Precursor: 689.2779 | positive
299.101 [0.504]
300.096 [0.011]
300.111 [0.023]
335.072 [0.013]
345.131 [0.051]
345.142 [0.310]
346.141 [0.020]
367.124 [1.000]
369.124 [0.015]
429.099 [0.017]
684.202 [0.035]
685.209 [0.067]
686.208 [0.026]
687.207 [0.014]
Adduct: [2M+H]+
Neutral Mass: 344.1348
Formula: C16H19F3N2O3
Fragments: 345.142 C16H20F3N2O3+
Instrument: Bruker timsTOF Pro 2
Collision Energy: 20 eV
Ccs: 238.6
